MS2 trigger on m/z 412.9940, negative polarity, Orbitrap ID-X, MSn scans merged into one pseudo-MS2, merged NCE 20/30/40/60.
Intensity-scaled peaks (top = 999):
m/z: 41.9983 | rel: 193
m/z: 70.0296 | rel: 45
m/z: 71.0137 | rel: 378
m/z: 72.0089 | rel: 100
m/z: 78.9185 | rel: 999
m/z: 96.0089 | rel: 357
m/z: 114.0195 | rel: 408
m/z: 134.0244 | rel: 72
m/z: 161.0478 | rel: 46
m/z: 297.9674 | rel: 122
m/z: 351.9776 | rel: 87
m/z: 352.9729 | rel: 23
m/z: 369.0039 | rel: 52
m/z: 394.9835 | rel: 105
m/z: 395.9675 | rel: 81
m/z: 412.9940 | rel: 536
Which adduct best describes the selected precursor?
[M-H]-
So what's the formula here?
C16H13BrF2N2O4
Diagnostic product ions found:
78.9185 = bromide, 41.9983 = cyanate
Which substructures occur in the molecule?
carboxylic acid; amide; primary amine; benzene ring; aryl fluoride; aryl bromide
Canonical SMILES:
NC(CC(=O)Nc1ccc(Oc2cc(F)c(F)cc2Br)cc1)C(=O)O
